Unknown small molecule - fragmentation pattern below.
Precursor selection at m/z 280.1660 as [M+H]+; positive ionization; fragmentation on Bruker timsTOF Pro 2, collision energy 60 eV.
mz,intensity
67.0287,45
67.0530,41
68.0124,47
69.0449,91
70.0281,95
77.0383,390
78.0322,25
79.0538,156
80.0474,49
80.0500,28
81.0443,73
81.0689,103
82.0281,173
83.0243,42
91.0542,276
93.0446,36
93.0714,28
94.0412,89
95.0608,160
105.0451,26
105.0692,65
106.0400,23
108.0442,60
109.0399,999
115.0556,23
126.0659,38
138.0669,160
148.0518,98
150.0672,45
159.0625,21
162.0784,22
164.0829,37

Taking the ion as [M+H]+, the neutral mass is 280.1660 - 1.0073 = 279.1587 Da.
Filtering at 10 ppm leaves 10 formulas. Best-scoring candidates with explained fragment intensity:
C14H21N3O3 +1.5 ppm, 97%
C12H26NO4P -4.4 ppm, 58%
C8H22N7O2P +5.2 ppm, 45%
C12H18FN7 -7.3 ppm, 58%
Result: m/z 138.0669 explained (C6H8N3O+, C14H21N3O3); not explained (C12H18FN7).
Taking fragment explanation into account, C14H21N3O3 ranks highest (+1.5 ppm; RDBE 6).
Sub-formulas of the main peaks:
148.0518 C7H6N3O+, loss of C7H16O2
138.0669 C6H8N3O+, loss of C8H14O2
109.0399 C5H5N2O+, loss of C9H17NO2
94.0412 C4H4N3+, loss of C10H18O3
91.0542 C7H7+, loss of C7H15N3O3
81.0689 C6H9+, loss of C8H13N3O3
79.0538 C6H7+, loss of C8H15N3O3
77.0383 C6H5+, loss of C8H17N3O3
69.0449 C3H5N2+, loss of C11H17NO3
Structural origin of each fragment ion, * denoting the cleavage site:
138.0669 *CNc1nccc(OC)n1
109.0399 *c1nccc(OC)n1
94.0412 *Nc1nccc(*)n1
The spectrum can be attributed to 4-(1-{[(4-methoxypyrimidin-2-yl)amino]methyl}cyclopropyl)oxan-4-ol, C14H21N3O3, COc1ccnc(NCC2(C3(O)CCOCC3)CC2)n1.
